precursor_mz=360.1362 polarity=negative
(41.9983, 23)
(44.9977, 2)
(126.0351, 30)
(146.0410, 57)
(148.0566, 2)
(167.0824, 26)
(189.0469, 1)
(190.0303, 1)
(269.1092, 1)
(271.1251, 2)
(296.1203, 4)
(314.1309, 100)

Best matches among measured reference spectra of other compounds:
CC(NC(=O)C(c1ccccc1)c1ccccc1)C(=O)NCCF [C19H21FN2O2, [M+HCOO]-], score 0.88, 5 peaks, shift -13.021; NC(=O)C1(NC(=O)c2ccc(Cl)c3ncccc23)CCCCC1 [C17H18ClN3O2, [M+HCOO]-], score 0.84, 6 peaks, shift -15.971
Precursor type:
[M+HCOO]-
Neutral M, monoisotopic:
315.1383
Which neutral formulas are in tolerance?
C17H18FN3O2 (-1.0 ppm), C8H20F2N7O2P (-1.3 ppm), C19H22ClNO (-3.2 ppm), C10H15F2N9O (+3.9 ppm); 20 CHNOPSFCl formulas within 5 ppm
Which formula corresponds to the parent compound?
C17H18FN3O2
What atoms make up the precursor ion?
C18H19FN3O4-
Loss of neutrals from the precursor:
CH2O2 (formic acid from the adduct) to 314.1309
Report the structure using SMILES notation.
NC(=O)C1(NC(=O)c2cnc3ccc(F)cc3c2)CCCCC1
Instrument:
Orbitrap ID-X, MSn scans merged into one pseudo-MS2
Collision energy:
NCE 15/20/40/60 merged
